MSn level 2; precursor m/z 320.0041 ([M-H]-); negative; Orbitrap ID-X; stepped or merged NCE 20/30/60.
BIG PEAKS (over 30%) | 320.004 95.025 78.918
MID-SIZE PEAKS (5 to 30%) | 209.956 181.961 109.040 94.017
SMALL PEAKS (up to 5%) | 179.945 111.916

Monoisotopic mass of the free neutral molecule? 321.0113. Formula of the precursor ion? C13H11BrN3O2-. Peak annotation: 209.956 C8H5BrNO-; 95.025 C4H3N2O-; 78.918 Br-. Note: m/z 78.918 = Br-. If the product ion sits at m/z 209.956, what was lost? C5H6N2O. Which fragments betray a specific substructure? 78.918 = bromide. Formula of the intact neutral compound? C13H12BrN3O2. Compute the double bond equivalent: 9. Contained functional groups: amide; methoxy; benzene ring; pyrimidine; aryl bromide. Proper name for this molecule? N-[(3-BROMOPHENYL)METHYL]-2-METHOXYPYRIMIDINE-5-CARBOXAMIDE. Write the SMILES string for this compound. COc1ncc(C(=O)NCc2cccc(Br)c2)cn1.
